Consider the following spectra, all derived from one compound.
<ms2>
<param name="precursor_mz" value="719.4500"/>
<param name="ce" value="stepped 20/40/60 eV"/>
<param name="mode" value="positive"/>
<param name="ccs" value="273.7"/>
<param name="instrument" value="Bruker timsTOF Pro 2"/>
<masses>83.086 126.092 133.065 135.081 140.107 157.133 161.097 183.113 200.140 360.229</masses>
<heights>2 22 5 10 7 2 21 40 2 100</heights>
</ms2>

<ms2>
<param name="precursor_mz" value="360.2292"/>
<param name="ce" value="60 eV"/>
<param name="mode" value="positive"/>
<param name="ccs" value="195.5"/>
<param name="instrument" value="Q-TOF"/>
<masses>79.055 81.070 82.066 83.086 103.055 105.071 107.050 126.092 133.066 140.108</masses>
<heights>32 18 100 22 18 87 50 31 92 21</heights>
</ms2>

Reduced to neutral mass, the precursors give 359.2214 from 719.4500 as [2M+H]+, 359.2219 from 360.2292 as [M+H]+.
formula: C20H29N3O3
fragments: from the [2M+H]+ precursor, 360.229 C20H30N3O3+; 183.113 C9H15N2O2+; 161.097 C11H13O+; 135.081 C9H11O+; 126.092 C7H12NO+
smiles: CCOc1ccc(C2CC2NC(=O)N2CCC(CC(=O)NC)CC2)cc1
